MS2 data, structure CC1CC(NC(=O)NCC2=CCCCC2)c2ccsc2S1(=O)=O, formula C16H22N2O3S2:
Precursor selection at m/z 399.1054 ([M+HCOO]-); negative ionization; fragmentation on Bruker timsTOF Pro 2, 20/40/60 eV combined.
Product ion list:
mz                    relative abundance    annotation
=================================================================
353.1005              100                   C16H21N2O3S2-
152.0540              36                    C8H10NS-
289.1382              21                    C16H21N2OS-
82.9954               19                    C4H3S-
241.9952              7                     C9H8NO3S2-
146.9580              5                     C4H3O2S2-
399.1043              4
178.0332              2                     C9H8NOS-
CCS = 194.0
